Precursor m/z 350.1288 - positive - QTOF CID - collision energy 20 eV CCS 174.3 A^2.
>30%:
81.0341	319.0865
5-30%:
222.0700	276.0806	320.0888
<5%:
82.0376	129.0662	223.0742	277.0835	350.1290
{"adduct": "[M+H]+", "formula": "C15H19N5O3S", "smiles": "CNC(=O)NC(=O)CCSc1nnc(C2CC2)n1Cc1ccco1", "name": "1-[3-({5-cyclopropyl-4-[(furan-2-yl)methyl]-4H-1,2,4-triazol-3-yl}sulfanyl)propanoyl]-3-methylurea"}
